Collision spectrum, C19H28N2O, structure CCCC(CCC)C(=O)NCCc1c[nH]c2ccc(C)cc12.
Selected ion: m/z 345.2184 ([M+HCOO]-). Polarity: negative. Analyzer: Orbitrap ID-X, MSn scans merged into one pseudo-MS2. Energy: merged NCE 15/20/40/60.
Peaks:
41.998 363
44.998 142
142.124 800
299.213 999
